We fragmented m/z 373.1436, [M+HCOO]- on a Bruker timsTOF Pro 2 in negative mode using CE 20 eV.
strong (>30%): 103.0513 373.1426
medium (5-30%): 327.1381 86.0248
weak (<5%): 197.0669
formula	C15H24N2O4S
fragments	327.1381 C15H23N2O4S-; 103.0513 C3H7N2O2-; 86.0248 C3H4NO2-
neutral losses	CH2O2 (formic acid from the adduct) to 327.1381
rdbe	5
groups	sulfone, alcohol, urea, benzene ring
smiles	N(CCS(=O)(=O)c1ccc(C(C)(C)C)cc1)C(=O)NCCO
